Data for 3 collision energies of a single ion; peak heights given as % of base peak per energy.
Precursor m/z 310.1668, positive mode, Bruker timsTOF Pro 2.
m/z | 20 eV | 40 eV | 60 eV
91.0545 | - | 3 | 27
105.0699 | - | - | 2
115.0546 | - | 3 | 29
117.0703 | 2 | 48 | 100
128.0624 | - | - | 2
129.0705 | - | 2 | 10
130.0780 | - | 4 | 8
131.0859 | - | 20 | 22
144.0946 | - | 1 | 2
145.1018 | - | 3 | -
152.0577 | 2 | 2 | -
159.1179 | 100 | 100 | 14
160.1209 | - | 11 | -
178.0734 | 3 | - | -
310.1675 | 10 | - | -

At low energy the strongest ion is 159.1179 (C12H15+), but at high energy 117.0703 (C9H9+) outgrows it.
- PRECURSOR_TYPE: [M+H]+
- Which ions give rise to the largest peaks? 159.1179 C12H15+, 131.0859 C10H11+, 129.0705 C10H9+, 117.0703 C9H9+, 115.0546 C9H7+, 91.0545 C7H7+
- Give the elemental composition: C17H19N5O
- Elucidated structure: CC(NC(=O)Cn1cnnc1C#N)c1ccc2c(c1)CCCC2
